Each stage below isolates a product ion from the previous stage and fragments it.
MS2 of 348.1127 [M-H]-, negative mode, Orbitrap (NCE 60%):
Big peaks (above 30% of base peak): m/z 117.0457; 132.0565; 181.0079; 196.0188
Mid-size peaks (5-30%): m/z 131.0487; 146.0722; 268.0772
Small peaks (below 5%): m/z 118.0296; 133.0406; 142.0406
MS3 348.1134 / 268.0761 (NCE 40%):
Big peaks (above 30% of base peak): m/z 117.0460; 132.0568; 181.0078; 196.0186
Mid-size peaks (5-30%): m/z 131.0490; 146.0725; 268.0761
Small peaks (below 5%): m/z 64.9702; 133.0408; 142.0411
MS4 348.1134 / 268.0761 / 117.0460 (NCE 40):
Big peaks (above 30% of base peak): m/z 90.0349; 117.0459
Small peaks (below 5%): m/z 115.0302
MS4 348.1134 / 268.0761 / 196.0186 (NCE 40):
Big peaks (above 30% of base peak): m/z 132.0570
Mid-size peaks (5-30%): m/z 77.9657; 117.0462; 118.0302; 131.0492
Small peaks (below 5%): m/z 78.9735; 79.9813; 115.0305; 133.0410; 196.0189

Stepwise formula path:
C15H18N5O3S-, minus C4H4N2 gives C11H14N3O3S-, minus C4H9NO3S gives C7H5N2-
C15H18N5O3S-, minus C4H4N2 gives C11H14N3O3S-, minus C4H8O gives C7H6N3O2S-
1. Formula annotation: C15H19N5O3S
2. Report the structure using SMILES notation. CC(C)(O)CNS(=O)(=O)c1ccc(C#N)cc1NCc1ccn[nH]1
